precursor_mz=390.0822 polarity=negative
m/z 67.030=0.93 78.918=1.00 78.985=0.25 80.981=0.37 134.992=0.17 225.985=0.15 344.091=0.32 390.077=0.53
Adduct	[M-H]-
Formula	C18H22BrN3O2
Precursor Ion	C18H21BrN3O2-
Fragments	78.918 Br-, 67.030 C3H3N2-
Smiles	C(C1CC(O)C(NC(=O)CCc2cccc(Br)c2)C1)n1ccnc1
Instrument	Orbitrap ID-X
Collision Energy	30% (normalized)
